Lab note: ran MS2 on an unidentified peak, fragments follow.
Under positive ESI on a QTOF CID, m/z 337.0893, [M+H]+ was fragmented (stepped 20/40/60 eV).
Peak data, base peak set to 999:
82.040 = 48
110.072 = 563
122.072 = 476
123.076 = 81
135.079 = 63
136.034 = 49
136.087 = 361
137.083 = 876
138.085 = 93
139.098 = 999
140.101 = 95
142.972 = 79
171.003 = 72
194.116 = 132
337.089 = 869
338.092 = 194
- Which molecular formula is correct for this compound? C15H17ClN4OS
- Resolved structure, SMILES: CC(Sc1ccc(Cl)cc1)C(=O)NCc1nnc2n1CCC2
